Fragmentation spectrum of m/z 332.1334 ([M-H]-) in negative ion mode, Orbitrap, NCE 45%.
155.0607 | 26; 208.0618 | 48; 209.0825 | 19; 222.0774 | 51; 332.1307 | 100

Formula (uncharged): C18H21ClFN3. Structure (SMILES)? Cc1cnn(C2CC3CCC(C2)N3Cc2c(F)cccc2Cl)c1.
